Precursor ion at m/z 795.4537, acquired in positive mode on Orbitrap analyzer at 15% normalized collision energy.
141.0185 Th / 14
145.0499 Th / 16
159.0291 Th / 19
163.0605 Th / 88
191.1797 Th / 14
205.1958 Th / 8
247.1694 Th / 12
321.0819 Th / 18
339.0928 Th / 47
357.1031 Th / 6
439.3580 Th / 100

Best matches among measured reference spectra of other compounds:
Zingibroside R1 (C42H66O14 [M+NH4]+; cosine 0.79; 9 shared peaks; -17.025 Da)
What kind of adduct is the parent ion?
[M+H]+
What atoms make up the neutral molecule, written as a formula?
C42H66O14
DBE:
10
What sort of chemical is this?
Lipids and lipid-like molecules > Prenol lipids > Terpene glycosides
Biosynthesis-based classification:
Terpenoids > Triterpenoids
Assigned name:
Calenduloside G
What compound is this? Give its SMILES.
C1CC(OC2OC(C(=O)O)C(O)C(OC3OC(CO)C(O)C(O)C3O)C2O)C(C)(C)C2CCC3(C)C(CC=C4C5CC(C)(C)CCC5(C(=O)O)CCC43C)C12C
